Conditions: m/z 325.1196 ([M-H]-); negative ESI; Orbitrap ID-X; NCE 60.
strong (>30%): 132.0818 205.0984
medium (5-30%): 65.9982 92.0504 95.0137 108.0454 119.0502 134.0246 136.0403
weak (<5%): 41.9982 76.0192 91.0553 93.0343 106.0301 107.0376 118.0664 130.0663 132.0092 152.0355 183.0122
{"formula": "C18H18N2O4", "smiles": "C1(c2ccccc2)CN(C(=O)Nc2ccc3c(c2)OCO3)CCO1"}
